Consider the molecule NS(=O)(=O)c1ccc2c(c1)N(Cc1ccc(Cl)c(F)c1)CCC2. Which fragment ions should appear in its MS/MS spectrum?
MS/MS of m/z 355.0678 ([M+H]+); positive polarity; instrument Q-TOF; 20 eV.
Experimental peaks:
1) 132.082(11)
2) 143.006(100)
3) 196.043(2)
4) 211.054(12)
5) 212.062(22)
6) 274.080(5)
7) 275.088(31)
8) 355.069(17)
Collision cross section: 179.4
